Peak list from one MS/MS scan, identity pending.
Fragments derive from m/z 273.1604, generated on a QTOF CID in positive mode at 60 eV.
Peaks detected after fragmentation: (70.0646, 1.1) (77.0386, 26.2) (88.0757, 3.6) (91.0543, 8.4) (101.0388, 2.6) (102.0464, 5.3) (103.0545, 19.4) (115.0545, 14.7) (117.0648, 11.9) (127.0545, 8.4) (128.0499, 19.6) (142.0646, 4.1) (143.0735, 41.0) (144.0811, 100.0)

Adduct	[M+H]+
Neutral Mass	272.1525
Formula	C16H20N2O2
Smiles	Cn1cc(CCC(=O)N2CCOCC2)c2ccccc21
